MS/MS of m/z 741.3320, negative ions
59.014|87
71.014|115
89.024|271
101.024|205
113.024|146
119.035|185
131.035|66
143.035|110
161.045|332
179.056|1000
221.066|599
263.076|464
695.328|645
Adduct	[M+HCOO]-
Neutral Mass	696.3357
Formula	C35H52O14
Precursor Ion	C36H53O16-
Fragments	695.328 C35H51O14-, 263.076 C10H15O8-, 221.066 C8H13O7-, 179.056 C6H11O6-, 161.045 C6H9O5-, 119.035 C4H7O4-, 101.024 C4H5O3-, 89.024 C3H5O3-
Neutral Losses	CH2O2 (formic acid from the adduct) to 695.328
Diagnostic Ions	113.024 = hexuronic-acid or hexose ring fragment; 59.014 = acetate or sugar cross-ring ion
Class	Steroidal glycosides
Smiles	CC12CCC(OC3OC(CO)C(O)C(OC4OC(CO)C(O)C(O)C4O)C3O)CC1=CCC1C2CCC2(C)C(=C3COC(=O)C3)CCC12O
Instrument	Orbitrap ID-X
Collision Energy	NCE 20
